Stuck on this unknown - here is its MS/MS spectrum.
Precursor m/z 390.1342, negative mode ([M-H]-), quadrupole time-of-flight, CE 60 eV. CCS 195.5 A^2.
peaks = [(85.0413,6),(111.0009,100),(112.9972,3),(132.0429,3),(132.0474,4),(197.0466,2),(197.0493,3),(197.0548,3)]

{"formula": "C18H22ClN5O3", "smiles": "O=C(NCCNC(=O)c1ccc(Cl)cc1)Nc1cnn(CC2CCCO2)c1"}
